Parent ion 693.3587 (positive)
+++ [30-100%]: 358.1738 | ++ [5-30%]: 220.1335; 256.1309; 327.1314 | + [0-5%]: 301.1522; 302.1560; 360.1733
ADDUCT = [2M+Na]+
NEUTRAL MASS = 335.1845
FORMULA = C17H25N3O4
RDBE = 7
GROUPS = amide, imide, methoxy, tertiary amine, urea, benzene ring
SMILES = COc1cc2c(cc1OC)CCN(CCC(=O)NC(=O)NC)CC2
INSTRUMENT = Bruker timsTOF Pro 2
COLLISION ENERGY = 20/40/60 eV combined
CCS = 258.1
